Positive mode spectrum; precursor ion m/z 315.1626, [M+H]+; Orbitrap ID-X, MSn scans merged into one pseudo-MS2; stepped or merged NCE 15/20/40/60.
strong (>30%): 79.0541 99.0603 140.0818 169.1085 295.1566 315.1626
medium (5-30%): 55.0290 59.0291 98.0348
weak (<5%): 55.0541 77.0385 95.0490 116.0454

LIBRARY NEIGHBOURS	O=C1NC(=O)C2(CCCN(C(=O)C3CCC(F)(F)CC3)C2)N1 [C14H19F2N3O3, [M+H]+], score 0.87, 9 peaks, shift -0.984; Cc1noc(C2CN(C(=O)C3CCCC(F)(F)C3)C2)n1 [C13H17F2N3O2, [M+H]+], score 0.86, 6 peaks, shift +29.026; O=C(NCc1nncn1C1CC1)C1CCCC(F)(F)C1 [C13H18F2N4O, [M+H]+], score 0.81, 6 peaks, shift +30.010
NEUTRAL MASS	314.1554
FORMULA	C14H20F2N4O2
PRECURSOR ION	C14H21F2N4O2+
FRAGMENTS	295.1566 C14H20FN4O2+, 169.1085 C7H13N4O+, 140.0818 C6H10N3O+, 99.0603 C6H8F+, 98.0348 C3H4N3O+, 79.0541 C6H7+, 59.0291 C3H4F+
SMILES	C1CC(F)(F)CCC1C(=O)N1CCCC(c2nc(=O)[nH][nH]2)C1
NAME	5-[1-(4,4-difluorocyclohexanecarbonyl)piperidin-3-yl]-2,3-dihydro-1H-1,2,4-triazol-3-one
